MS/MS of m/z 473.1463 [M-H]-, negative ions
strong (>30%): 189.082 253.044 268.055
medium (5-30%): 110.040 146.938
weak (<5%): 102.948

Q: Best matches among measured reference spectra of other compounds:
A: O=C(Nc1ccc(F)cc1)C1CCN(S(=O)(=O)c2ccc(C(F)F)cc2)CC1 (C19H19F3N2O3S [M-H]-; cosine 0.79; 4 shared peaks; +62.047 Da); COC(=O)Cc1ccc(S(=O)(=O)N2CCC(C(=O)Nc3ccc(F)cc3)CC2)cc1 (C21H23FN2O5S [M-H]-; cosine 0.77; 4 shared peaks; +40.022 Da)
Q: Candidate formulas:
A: C23H24F2N4O3S (-0.3 ppm), C20H37Cl2O4PS (+1.8 ppm), C19H33Cl2FN2O4S (+2.9 ppm); 165 CHNOPSFCl formulas within 5 ppm
Q: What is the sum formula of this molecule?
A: C23H24F2N4O3S
Q: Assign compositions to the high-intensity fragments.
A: 110.040 C6H5FN-
Q: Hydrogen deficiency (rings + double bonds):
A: 13
Q: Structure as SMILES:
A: Cc1nn(-c2ccc(F)cc2)c(C)c1S(=O)(=O)N1CCC(C(=O)Nc2ccccc2F)CC1
Q: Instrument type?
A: Orbitrap ID-X
Q: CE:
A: 45% (normalized)
